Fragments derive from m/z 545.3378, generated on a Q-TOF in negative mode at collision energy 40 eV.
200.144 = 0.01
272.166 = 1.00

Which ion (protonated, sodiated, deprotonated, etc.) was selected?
[2M-H]-
Molecular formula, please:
C17H23NO2
Label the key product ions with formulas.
272.166 C17H22NO2-
What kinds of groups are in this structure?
carboxylic acid; tertiary amine; benzene ring; piperidine
Compound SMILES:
O=C(O)CCN1CCCC2(CCCc3ccccc32)C1
Which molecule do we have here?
3-{3,4-dihydro-2H-spiro[naphthalene-1,3'-piperidin]-1'-yl}propanoic acid
